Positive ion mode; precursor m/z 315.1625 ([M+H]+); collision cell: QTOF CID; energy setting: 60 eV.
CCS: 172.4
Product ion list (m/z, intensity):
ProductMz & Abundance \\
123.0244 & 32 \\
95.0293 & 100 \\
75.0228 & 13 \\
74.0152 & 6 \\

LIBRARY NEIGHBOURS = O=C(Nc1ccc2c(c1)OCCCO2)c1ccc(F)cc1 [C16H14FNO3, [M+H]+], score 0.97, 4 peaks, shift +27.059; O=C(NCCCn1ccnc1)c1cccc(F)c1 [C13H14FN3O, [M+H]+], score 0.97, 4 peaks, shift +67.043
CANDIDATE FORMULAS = C14H20F2N4O2 (-0.7 ppm), C17H19FN4O (+3.0 ppm), C13H27FO5S (-3.5 ppm), C15H29Cl2FO (-8.7 ppm), C8H23ClN8O3 (-9.4 ppm); 35 CHNOPSFCl formulas within 10 ppm
FORMULA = C17H19FN4O
PRECURSOR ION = C17H20FN4O+
SMILES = O=C(c1cccc(F)c1)N1CCC(c2n[nH]c(C3CC3)n2)CC1
